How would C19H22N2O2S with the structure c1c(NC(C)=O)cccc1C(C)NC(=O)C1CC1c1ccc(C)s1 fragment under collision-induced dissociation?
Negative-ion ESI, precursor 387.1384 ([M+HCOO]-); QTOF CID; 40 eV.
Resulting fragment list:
341.134 = 100
137.043 = 74
160.077 = 59
299.123 = 30
203.082 = 23
134.061 = 13
161.073 = 11
179.043 = 9
175.088 = 8
133.077 = 5
118.066 = 5
177.103 = 4
122.020 = 4
96.004 = 3
109.012 = 3
135.027 = 2
Collision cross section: 199.6
